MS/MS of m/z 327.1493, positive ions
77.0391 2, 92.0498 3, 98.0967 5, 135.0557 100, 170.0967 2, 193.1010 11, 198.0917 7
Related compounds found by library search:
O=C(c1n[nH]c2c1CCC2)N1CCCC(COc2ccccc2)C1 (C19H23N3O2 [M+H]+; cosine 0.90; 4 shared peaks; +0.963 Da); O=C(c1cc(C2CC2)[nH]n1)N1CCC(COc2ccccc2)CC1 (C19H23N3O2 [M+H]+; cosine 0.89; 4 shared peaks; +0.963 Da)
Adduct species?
[M+H]+
Composition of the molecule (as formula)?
C14H22N4O3S
Which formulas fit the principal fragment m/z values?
193.1010 C7H17N2O2S+, 135.0557 C7H7N2O+, 98.0967 C6H12N+
Predicted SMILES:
CS(=O)(=O)NCC1CCN(C(=O)c2n[nH]c3c2CCC3)CC1
MS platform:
Bruker timsTOF Pro 2
Energy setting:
40 eV
CCS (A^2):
175.8
